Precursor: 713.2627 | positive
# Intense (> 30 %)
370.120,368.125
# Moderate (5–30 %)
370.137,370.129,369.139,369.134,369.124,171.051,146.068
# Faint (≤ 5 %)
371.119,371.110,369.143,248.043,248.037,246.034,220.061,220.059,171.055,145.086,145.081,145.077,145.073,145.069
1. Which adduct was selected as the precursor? [2M+Na]+
2. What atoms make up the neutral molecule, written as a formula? C17H20ClN5O
3. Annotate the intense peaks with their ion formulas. 368.125 C17H20ClN5NaO+, 220.061 C9H12ClN3Na+, 145.077 C9H9N2+, 145.073 C7H10N2Na+
4. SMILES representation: Cc1cccnc1CNC(=O)NC1CCN(c2ncccc2Cl)C1
5. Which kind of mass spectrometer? Bruker timsTOF Pro 2
6. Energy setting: 40 eV
7. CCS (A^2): 237.3
